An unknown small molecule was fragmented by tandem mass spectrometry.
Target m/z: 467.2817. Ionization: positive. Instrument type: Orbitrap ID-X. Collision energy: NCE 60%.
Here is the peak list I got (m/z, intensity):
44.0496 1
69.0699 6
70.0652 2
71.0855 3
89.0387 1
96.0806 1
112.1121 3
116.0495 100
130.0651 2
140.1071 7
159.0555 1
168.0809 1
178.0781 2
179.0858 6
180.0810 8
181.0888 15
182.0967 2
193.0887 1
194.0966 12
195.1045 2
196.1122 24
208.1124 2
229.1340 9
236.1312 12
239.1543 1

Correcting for [M+H]+, the parent compound comes out at 467.2817 - 1.0073 = 466.2744 Da.
Searched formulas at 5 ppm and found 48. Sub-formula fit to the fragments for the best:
C27H35FN4O2 0.0 ppm, 100%
C28H39N2O2P -1.1 ppm, 100%
C30H34N4O +2.5 ppm, 100%
Equal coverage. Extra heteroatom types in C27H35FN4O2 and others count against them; C30H34N4O stands (+2.5 ppm, RDBE 16).
Proposed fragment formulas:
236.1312 C16H16N2+, loss of C14H19N2O
229.1340 C14H17N2O+, loss of C16H18N2
196.1122 C14H14N+, loss of C16H21N3O
194.0966 C14H12N+, loss of C16H23N3O
181.0888 C13H11N+, loss of C17H24N3O
180.0810 C13H10N+, loss of C17H25N3O
116.0495 C8H6N+, loss of C22H29N3O
Fragment-to-structure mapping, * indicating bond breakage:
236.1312 *N1CCN(c2ccccc2-c2ccccc2)CC1
229.1340 *CCCCCC(=O)NCc1ccc(C#N)cc1
116.0495 *Cc1ccc(C#N)cc1
Solution: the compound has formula C30H34N4O and SMILES N#Cc1ccc(CNC(=O)CCCCCN2CCN(c3ccccc3-c3ccccc3)CC2)cc1.
